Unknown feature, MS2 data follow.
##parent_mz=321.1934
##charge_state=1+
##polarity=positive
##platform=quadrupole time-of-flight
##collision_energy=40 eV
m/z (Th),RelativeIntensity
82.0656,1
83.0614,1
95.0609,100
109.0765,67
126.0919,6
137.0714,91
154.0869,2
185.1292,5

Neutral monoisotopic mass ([M+H]+): 321.1934 - 1.0073 = 320.1861 Da
How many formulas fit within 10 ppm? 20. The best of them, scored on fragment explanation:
C9H24N10OS +1.9 ppm, 100%
C16H24N4O3 +4.0 ppm, 100%
C10H25N8O2P +7.2 ppm, 100%
C11H22F2N8O -7.3 ppm, 100%
Both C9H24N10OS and C16H24N4O3 rationalize the MS/MS pattern to the same extent, and the correct formula is C16H24N4O3 (+4.0 ppm, RDBE 7).
Main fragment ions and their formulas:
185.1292 C9H17N2O2+, loss of C7H8N2O
137.0714 C7H9N2O+, loss of C9H16N2O2
126.0919 C7H12NO+, loss of C9H13N3O2
109.0765 C6H9N2+, loss of C10H16N2O3
95.0609 C5H7N2+, loss of C11H18N2O3
The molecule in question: (3aR,7aR)-N-methyl-2-[3-(1-methyl-1H-pyrazol-3-yl)propanoyl]-octahydropyrano[3,4-c]pyrrole-7a-carboxamide (C16H24N4O3), SMILES CNC(=O)C12CCOCC1CN(C(=O)CCc1ccn(C)n1)C2.
